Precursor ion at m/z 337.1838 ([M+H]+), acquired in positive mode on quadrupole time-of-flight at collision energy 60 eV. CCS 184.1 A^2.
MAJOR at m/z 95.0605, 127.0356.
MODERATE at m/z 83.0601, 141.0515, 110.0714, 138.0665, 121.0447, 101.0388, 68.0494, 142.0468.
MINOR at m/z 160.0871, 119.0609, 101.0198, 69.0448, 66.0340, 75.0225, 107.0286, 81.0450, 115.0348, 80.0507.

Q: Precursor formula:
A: C17H23F2N4O+
Q: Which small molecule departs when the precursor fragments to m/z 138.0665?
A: C11H15F2N
Q: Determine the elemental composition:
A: C17H22F2N4O
Q: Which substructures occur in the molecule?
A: urea, benzene ring, pyrazole, aryl fluoride
Q: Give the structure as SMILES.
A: Cn1cc(CNC(=O)NC(c2ccc(F)cc2F)C(C)(C)C)cn1
Q: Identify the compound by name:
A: 1-[1-(2,4-difluorophenyl)-2,2-dimethylpropyl]-3-[(1-methyl-1H-pyrazol-4-yl)methyl]urea
